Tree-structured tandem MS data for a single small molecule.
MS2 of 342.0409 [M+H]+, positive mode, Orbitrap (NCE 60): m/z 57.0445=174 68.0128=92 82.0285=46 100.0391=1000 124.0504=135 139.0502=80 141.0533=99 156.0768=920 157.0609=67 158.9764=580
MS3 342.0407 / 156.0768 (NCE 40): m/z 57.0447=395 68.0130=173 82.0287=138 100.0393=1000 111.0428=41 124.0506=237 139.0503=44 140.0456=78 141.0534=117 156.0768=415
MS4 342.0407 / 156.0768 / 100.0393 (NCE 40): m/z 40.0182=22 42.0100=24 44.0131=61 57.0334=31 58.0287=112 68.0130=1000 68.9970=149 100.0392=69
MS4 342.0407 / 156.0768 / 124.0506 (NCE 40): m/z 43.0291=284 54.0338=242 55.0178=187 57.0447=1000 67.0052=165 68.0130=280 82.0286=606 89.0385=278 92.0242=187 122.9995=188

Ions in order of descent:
C14H14Cl2N3O3+, minus C8H4Cl2O gives C6H10N3O2+, minus C2H4N2 gives C4H6NO2+
C14H14Cl2N3O3+, minus C8H4Cl2O gives C6H10N3O2+, minus CH4O gives C5H6N3O+
formula	C14H13Cl2N3O3
smiles	n1c(OC)cc(OC)nc1NC(=O)Cc1c(Cl)cccc1Cl
